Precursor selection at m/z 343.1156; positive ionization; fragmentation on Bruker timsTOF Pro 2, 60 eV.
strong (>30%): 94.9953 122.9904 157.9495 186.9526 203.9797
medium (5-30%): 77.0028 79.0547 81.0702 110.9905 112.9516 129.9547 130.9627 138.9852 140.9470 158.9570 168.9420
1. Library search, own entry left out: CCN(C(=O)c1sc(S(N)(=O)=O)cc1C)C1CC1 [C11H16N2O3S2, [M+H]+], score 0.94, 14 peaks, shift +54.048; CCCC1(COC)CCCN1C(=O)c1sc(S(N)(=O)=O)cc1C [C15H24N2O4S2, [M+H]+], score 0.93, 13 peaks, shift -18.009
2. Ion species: [M+H]+
3. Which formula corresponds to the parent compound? C15H22N2O3S2
4. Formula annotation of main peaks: 203.9797 C6H6NO3S2+; 186.9526 C6H3O3S2+; 158.9570 C5H3O2S2+; 157.9495 C5H2O2S2+; 140.9470 C5HOS2+; 122.9904 C6H3OS+; 94.9953 C5H3S+; 81.0702 C6H9+
5. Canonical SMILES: Cc1cc(S(N)(=O)=O)sc1C(=O)N1CCCC2CCCCC21
